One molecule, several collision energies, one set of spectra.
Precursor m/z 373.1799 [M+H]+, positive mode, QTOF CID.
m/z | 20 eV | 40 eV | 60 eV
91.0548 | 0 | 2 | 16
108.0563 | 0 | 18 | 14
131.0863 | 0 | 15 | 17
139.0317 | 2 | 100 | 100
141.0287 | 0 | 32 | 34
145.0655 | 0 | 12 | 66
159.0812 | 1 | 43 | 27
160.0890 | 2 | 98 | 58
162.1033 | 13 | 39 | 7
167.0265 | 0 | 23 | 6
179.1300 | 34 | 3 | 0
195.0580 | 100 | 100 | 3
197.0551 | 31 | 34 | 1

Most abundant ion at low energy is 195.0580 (C11H12ClO+); at high energy it is 139.0317 (C8H8Cl+).
1. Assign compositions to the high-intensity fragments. 195.0580 C11H12ClO+, 179.1300 C9H15N4+, 167.0265 C9H8ClO+, 162.1033 C9H12N3+, 159.0812 C11H11O+, 145.0655 C10H9O+, 139.0317 C8H8Cl+, 131.0863 C10H11+
2. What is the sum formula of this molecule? C20H25ClN4O
3. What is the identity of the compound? N-(7-chloro-9-methyl-2,3,4,5-tetrahydro-1-benzoxepin-5-yl)-1-(pyrimidin-2-yl)piperidin-4-amine
4. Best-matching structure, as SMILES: Cc1cc(Cl)cc2c1OCCCC2NC1CCN(c2ncccn2)CC1
